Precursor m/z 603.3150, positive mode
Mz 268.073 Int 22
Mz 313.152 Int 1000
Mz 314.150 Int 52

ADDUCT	[2M+Na]+
FORMULA	C16H22N2O3
FRAGMENTS	313.152 C16H22N2NaO3+
RDBE	7
INSTRUMENT	Bruker timsTOF Pro 2
COLLISION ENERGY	40 eV
CCS	241.9
